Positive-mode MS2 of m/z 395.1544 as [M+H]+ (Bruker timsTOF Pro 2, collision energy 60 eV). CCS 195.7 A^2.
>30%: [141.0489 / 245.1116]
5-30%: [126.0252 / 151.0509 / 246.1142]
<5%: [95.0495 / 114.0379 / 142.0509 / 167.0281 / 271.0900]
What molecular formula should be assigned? C21H22N4O2S. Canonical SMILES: Cc1n[nH]c(=O)c(C(=O)N(C)c2nc3c(s2)CC(c2ccccc2)CC3)c1C.
